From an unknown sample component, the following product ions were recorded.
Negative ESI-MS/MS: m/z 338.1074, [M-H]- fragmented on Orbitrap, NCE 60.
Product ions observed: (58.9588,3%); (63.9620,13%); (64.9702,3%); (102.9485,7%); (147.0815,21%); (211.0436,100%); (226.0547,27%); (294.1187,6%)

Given [M-H]-, one obtains M = 338.1074 + 1.0073 = 339.1147 Da.
Filtering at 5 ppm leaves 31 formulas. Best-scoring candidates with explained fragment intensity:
C13H22FNO6S -1.5 ppm, 94%
C16H21NO5S +1.9 ppm, 94%
C14H23F2NO2S2 +2.5 ppm, 94%
Fragment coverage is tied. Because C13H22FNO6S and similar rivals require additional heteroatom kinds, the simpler C16H21NO5S is chosen (+1.9 ppm; RDBE 7).
Product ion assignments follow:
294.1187 C15H20NO3S-, loss of carbon dioxide (CO2)
226.0547 C10H12NO3S-, loss of C6H8O2
211.0436 C10H11O3S-, loss of C6H9NO2
147.0815 C10H11O-, loss of C6H9NO4S
63.9620 O2S-, loss of C16H20NO3
The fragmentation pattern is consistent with CC1C(C(=O)O)CCN1S(=O)(=O)c1ccc2c(c1)CC(C)(C)O2, formula C16H21NO5S.
